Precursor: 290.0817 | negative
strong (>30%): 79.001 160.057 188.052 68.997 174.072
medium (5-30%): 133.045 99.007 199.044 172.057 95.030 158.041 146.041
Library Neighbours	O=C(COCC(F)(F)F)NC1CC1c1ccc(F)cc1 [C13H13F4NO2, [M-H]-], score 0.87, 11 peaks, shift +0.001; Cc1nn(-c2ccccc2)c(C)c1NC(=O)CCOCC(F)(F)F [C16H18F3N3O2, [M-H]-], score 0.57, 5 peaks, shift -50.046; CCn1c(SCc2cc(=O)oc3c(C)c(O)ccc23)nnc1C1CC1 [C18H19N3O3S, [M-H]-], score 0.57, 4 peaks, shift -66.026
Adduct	[M-H]-
Formula	C13H13F4NO2
Fragments	188.052 C11H7FNO-, 174.072 C11H9FN-, 160.057 C10H7FN-, 79.001 C2HF2O-, 68.997 CF3-
Smiles	O=C(COCC(F)(F)F)NC1CC1c1cccc(F)c1
Instrument	Bruker timsTOF Pro 2
Collision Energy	40 eV
Ccs	164.4
